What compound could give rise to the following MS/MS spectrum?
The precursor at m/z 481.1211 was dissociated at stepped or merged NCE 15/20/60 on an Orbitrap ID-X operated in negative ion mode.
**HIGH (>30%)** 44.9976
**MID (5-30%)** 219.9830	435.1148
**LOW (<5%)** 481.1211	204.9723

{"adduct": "[M+HCOO]-", "formula": "C21H25ClN2O4S", "smiles": "COc1ccc(Cl)cc1S(=O)(=O)N1CCC(C(=O)NCCc2ccccc2)CC1"}
